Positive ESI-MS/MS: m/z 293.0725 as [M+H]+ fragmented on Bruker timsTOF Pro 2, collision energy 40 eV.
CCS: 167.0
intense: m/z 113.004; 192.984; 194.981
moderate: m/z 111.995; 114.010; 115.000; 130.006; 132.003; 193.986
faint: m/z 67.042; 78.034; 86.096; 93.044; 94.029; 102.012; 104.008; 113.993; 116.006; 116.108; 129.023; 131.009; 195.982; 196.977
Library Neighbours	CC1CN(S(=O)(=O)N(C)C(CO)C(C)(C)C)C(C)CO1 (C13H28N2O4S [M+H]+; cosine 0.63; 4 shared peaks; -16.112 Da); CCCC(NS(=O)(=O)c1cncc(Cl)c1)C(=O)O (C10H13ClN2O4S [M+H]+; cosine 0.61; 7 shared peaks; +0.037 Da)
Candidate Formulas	C11H17ClN2O3S (+1.3 ppm), C9H19ClF2N2S2 (+2.1 ppm), C8H18ClFN2O4S (-2.6 ppm), C10H19Cl2FO4 (+2.7 ppm); 56 CHNOPSFCl formulas within 10 ppm
Formula	C11H17ClN2O3S
Fragments	192.984 C5H6ClN2O2S+, 111.995 C5H3ClN+
Smiles	CCC(C)C(CO)NS(=O)(=O)c1cncc(Cl)c1
Name	5-chloro-N-(1-hydroxy-3-methylpentan-2-yl)pyridine-3-sulfonamide
